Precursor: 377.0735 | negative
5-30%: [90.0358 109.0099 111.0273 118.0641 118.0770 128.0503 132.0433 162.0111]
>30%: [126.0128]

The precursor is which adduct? [M-H]-. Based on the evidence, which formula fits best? C18H19ClN2O3S. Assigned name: 4-({[1-(2-chlorophenyl)-2-oxopyrrolidin-3-yl](methyl)amino}methyl)-5-methylthiophene-2-carboxylic acid. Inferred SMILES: Cc1sc(C(=O)O)cc1CN(C)C1CCN(c2ccccc2Cl)C1=O. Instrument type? Bruker timsTOF Pro 2. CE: 60 eV. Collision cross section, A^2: 185.7.
